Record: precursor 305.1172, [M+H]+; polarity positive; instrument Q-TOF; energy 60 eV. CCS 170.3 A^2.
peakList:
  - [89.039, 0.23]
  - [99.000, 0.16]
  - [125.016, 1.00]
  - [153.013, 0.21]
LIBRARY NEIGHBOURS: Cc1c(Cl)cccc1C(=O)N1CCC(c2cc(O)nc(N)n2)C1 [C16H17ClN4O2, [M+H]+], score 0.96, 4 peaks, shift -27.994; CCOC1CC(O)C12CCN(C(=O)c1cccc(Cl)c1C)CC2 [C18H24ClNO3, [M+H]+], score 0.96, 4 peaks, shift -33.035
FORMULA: C15H17ClN4O
SMILES: Cc1ccc(C(=O)N2CCCCC2c2nc[nH]n2)cc1Cl
